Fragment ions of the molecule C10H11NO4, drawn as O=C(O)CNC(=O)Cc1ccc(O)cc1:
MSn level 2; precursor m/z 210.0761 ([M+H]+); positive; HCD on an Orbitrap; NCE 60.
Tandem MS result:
| m/z | rel. int. |
|---|---|
| 107.0486 | 100 |
| 95.0487 | 5 |
| 79.0538 | 4 |
| 76.0389 | 3 |
